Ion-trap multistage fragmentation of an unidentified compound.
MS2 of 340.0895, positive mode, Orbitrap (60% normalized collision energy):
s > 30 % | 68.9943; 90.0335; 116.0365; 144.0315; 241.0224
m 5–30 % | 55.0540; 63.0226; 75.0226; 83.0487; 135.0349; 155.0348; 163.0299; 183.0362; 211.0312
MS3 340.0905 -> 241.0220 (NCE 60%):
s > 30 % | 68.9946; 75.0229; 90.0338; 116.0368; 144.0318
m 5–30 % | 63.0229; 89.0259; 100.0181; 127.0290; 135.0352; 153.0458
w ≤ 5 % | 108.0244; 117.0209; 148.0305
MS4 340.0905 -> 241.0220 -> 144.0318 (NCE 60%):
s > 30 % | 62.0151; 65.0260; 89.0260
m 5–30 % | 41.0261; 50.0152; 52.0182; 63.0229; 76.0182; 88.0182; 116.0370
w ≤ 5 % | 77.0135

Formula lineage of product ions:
C15H13F3N3O3+ -(C5H9NO)-> C10H4F3N2O2+ -(C2F3O)-> C8H4N2O+
Adduct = [M+H]+
Formula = C15H12F3N3O3
Smiles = O=C(c1cccc(-c2noc(C(F)(F)F)n2)c1)N1C2COCC1C2
